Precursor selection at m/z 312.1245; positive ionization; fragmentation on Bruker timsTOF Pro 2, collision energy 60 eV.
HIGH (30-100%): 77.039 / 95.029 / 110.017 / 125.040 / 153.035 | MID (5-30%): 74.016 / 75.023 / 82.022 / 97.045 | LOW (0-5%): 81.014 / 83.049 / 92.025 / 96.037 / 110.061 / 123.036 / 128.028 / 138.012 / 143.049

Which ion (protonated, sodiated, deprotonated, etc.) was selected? [M+H]+
What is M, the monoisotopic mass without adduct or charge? 311.1169
Formula, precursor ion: C15H19FNO5+
What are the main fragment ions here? 153.035 C8H6FO2+; 125.040 C7H6FO+; 110.017 C6H3FO+; 97.045 C6H6F+; 95.029 C6H4F+; 82.022 C5H3F+; 77.039 C6H5+; 75.023 C6H3+
Label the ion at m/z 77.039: C6H5+
What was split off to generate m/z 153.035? C7H13NO3
Substructure-indicative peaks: 77.039 = phenyl
Top-ranked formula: C15H18FNO5
Sum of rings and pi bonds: 7
Functional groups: carboxylic acid, amide, methoxy, benzene ring, pyrrolidine, aryl fluoride
Can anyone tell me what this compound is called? 1-(2-fluoro-3-methoxybenzoyl)-3-(methoxymethyl)pyrrolidine-3-carboxylic acid
Identify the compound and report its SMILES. COCC1(C(=O)O)CCN(C(=O)c2cccc(OC)c2F)C1
